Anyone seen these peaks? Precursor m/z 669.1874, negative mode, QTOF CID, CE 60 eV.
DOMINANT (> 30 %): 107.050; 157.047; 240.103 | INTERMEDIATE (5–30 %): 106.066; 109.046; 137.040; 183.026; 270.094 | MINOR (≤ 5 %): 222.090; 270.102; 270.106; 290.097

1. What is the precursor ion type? [2M-H]-
2. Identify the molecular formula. C17H15F2NO4
3. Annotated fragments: 270.094 C16H13FNO2-, 240.103 C15H14NO2-, 183.026 C9H5F2O2-, 157.047 C8H7F2O-, 137.040 C8H6FO-, 109.046 C7H6F-, 107.050 C7H7O-, 106.066 C7H8N-
4. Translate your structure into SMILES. O=C(O)Cc1cccc(NC(=O)Cc2cccc(OC(F)F)c2)c1
